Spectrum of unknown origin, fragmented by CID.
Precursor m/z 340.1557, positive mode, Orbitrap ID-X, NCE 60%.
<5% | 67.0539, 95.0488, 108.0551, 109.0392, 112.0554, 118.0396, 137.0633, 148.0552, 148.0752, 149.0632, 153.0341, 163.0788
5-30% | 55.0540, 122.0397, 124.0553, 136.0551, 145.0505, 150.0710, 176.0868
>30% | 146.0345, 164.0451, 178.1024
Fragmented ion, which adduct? [M+H]+
Anyone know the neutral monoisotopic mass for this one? 339.1495
Identify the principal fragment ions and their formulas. 178.1024 C11H13FN+, 150.0710 C9H9FN+, 146.0345 C7H4N3O+, 145.0505 C7H5N4+, 136.0551 C8H7FN+, 124.0553 C7H7FN+, 122.0397 C7H5FN+, 55.0540 C4H7+
Peak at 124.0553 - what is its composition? C7H7FN+
Molecular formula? C18H18FN5O
Equivalents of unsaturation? 12
SMILES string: O=C(NC1CCCN(c2ccccc2F)C1)c1cnn2cccnc12
